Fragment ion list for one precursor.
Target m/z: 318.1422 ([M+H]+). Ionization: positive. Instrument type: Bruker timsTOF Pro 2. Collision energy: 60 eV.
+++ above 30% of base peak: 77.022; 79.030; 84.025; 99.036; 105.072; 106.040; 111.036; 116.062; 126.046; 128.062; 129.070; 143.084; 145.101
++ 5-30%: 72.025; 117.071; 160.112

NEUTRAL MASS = 317.1340
FRAGMENTS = 145.101 C11H13+; 129.070 C10H9+; 128.062 C5H7FN3+; 126.046 C5H5FN3+; 106.040 C5H4N3+
FORMULA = C17H17F2N3O
RDBE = 10
NAME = 6-(difluoromethyl)-N-[(1S)-7-methyl-1,2,3,4-tetrahydronaphthalen-1-yl]pyrimidine-4-carboxamide
SMILES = Cc1ccc2c(c1)C(NC(=O)c1cc(C(F)F)ncn1)CCC2
